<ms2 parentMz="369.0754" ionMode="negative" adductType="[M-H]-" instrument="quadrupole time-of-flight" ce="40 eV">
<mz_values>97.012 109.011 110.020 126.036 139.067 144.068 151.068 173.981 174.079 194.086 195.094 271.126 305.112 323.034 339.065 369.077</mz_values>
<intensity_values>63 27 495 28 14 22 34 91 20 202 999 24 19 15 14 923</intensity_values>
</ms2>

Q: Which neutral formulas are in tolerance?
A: C16H19FN2O3S2 (+1.5 ppm), C15H22Cl2F2N2S (-6.0 ppm), C18H17F3O3S (-6.4 ppm); 161 CHNOPSFCl formulas within 10 ppm
Q: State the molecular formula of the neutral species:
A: C16H19FN2O3S2
Q: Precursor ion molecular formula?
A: C16H18FN2O3S2-
Q: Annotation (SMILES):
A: N1(c2cc(F)cc(NS(=O)(=O)c3cc(C)sc3C)c2)CCOCC1
